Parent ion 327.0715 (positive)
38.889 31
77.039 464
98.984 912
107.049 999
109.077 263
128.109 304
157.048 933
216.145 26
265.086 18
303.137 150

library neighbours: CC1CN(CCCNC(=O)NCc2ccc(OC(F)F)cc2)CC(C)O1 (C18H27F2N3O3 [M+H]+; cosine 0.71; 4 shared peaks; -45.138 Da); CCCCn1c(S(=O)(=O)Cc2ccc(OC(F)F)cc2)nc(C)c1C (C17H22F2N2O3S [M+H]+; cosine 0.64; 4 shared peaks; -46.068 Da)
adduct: [M+H]+
formula: C15H13ClF2N2O2
precursor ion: C15H14ClF2N2O2+
smiles: CN(Cc1ccc(OC(F)F)cc1)C(=O)c1ccc(Cl)cn1
instrument: Bruker timsTOF Pro 2
collision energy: stepped 20/40/60 eV
